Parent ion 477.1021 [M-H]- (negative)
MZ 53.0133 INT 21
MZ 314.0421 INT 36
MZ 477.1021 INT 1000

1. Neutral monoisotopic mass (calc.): 478.1111
2. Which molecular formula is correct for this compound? C22H22O12
3. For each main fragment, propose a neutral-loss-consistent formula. 314.0421 C16H10O7-
4. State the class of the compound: Flavonoid glycosides
5. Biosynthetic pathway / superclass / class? Shikimates and Phenylpropanoids / Flavonoids
6. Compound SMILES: O(c1c(-c2ccc(O)c(OC)c2)oc2cc(O)cc(O)c2c1=O)C1OC(CO)C(O)C(O)C1O
7. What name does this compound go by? isorhamnetin-3-O-glucoside
8. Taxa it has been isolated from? Ginkgo biloba, Brassica rapa and others
9. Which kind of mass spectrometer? Orbitrap ID-X
10. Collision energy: 20% (normalized)
